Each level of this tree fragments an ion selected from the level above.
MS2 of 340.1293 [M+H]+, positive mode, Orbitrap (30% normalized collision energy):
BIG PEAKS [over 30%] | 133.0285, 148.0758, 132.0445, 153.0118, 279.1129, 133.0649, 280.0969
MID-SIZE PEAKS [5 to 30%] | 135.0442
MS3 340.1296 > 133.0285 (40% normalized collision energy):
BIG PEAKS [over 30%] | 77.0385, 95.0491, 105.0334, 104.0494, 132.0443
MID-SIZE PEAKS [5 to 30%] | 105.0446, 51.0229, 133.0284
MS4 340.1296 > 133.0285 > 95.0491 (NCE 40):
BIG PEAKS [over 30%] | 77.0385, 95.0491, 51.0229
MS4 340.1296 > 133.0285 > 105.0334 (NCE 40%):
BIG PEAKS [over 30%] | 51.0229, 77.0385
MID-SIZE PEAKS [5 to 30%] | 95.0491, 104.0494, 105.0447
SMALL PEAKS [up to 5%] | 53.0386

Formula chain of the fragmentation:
C18H18N3O4+ -(C10H13N3O2)-> C8H5O2+ -(CO)-> C7H5O+
What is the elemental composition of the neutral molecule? C18H17N3O4. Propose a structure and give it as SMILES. COc1ccc(C(CC2OC(=O)c3ccccc32)=NNC(N)=O)cc1.
